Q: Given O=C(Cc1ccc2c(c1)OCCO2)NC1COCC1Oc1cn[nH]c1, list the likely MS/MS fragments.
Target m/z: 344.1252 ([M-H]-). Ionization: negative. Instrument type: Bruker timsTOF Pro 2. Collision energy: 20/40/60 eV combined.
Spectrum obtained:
mass/charge;INTENSITY;label
82.0181;27;C3H2N2O-
109.0410;20;C5H5N2O-
138.0668;8;C6H8N3O-
168.0776;95;C7H10N3O2-
194.0568;9;C8H8N3O3-
234.0765;7;C12H12NO4-
344.1249;100;C17H18N3O5-
